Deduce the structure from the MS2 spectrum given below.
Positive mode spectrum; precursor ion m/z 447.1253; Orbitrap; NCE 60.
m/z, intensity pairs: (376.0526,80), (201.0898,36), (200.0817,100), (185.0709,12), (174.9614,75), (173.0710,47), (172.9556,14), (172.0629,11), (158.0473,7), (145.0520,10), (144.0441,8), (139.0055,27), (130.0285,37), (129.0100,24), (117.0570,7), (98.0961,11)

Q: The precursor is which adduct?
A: [M+H]+
Q: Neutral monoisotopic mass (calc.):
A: 446.1179
Q: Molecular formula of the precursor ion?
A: C21H24ClN4O3S+
Q: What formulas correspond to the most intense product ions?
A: 376.0526 C17H15ClN3O3S+, 200.0817 C11H10N3O+, 174.9614 C6H4ClO2S+
Q: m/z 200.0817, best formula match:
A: C11H10N3O+
Q: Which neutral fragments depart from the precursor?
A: C4H9N (pyrrolidine) to 376.0526
Q: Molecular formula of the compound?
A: C21H23ClN4O3S
Q: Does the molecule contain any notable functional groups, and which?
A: tertiary amine; sulfonamide; benzene ring; pyrrolidine; aryl chloride
Q: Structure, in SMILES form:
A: O=c1c2ccccc2c(CNS(=O)(=O)c2cccc(Cl)c2)nn1CCN1CCCC1
